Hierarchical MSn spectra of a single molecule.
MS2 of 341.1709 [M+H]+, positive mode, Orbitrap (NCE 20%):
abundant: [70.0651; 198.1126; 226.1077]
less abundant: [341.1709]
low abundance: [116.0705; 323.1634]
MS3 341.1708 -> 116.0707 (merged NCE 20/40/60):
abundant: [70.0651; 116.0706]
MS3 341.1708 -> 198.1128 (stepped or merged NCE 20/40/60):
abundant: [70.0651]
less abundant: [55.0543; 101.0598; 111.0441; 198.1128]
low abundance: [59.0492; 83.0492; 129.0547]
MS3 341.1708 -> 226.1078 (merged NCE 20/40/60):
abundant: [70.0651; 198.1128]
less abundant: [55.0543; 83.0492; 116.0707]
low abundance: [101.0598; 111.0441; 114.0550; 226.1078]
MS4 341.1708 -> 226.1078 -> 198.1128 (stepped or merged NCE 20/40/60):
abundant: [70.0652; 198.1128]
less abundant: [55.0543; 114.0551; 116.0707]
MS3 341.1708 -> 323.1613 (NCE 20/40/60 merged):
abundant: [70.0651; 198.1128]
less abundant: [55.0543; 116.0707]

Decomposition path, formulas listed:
C16H25N2O6+ -(C11H15NO4)-> C5H10NO2+
C16H25N2O6+ -(C6H9NO3)-> C10H16NO3+
C16H25N2O6+ -(C5H9NO2)-> C11H16NO4+ -(CO)-> C10H16NO3+
C16H25N2O6+ -(H2O)-> C16H23N2O5+
Formula	C16H24N2O6
Name	Miridesap
Smiles	O=C(O)C1CCCN1C(=O)CCCCC(=O)N1CCCC1C(=O)O
